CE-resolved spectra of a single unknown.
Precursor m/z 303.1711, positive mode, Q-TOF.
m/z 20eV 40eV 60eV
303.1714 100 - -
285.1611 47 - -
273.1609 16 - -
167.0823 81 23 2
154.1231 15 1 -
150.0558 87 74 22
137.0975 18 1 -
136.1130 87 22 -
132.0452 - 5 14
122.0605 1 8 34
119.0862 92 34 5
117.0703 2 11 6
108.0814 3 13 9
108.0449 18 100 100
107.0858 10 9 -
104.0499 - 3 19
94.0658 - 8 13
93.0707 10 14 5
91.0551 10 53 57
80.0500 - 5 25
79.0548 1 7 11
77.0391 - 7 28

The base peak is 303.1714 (C17H23N2O3+) when the collision energy is low and 108.0449 (C6H6NO+) when it is high.
- State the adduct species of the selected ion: [M+H]+
- Suggest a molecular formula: C17H22N2O3
- Best-matching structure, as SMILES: O=C(CCc1ccc(=O)[nH]c1)NCC12CC1COC21CCC1
